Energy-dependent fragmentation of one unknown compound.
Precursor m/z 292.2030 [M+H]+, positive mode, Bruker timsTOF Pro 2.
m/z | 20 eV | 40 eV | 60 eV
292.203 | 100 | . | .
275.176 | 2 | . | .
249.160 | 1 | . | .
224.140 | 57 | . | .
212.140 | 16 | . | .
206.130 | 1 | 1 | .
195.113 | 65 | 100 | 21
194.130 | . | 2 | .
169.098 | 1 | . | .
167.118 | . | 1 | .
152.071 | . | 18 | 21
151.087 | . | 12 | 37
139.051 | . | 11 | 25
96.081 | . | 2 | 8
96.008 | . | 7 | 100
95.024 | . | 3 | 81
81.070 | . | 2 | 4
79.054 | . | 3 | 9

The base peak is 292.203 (C16H26N3O2+) when the collision energy is low and 96.008 (C4H2NO2+) when it is high.
1. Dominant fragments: 224.140 C11H18N3O2+, 212.140 C10H18N3O2+, 195.113 C10H15N2O2+, 152.071 C8H10NO2+, 151.087 C8H11N2O+, 139.051 C6H7N2O2+, 96.008 C4H2NO2+, 95.024 C4H3N2O+
2. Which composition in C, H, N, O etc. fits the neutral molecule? C16H25N3O2
3. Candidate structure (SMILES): C1CCC12CCNCCN2C(=O)c1coc(C(C)(C)C)n1
